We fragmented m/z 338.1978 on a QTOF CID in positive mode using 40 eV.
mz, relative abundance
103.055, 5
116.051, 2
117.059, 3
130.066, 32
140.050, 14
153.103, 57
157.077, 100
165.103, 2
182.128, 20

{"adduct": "[M+H]+", "candidate_formulas": "C19H23N5O (+0.8 ppm), C11H27N7O3S (+2.7 ppm), C15H29ClFN3O2 (-8.0 ppm), C11H24FN7O4 (+9.3 ppm); 23 CHNOPSFCl formulas within 10 ppm", "formula": "C19H23N5O", "fragments": "157.077 C10H9N2+; 153.103 C8H13N2O+; 130.066 C9H8N+", "rdbe": "11", "groups": "secondary amine; benzene ring; pyrazole", "smiles": "n1(C)nccc1C1OCCC1CNCc1c[nH]nc1-c1ccccc1"}
